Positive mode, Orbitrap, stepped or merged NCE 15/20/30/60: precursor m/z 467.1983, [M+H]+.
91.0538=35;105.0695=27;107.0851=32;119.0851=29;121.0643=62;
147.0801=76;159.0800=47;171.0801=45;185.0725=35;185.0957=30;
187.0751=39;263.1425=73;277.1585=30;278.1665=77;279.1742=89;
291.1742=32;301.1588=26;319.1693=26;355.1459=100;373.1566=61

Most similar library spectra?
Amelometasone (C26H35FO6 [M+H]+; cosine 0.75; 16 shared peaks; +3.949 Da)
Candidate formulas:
C17H30N4O11 (-0.2 ppm), C22H23F5N6 (+1.3 ppm), C14H34Cl2FN8O2P (+1.5 ppm), C25H32ClFO5 (-2.6 ppm), C22H31F4O4P (+3.0 ppm); 122 CHNOPSFCl formulas within 5 ppm
Empirical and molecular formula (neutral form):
C25H32ClFO5
Report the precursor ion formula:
C25H33ClFO5+
Canonical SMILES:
CCC(=O)OC1(C(=O)CCl)C(C)CC2C3CCC4=CC(=O)C=CC4(C)C3(F)C(O)CC21C
Structure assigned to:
Clobetasol propionate
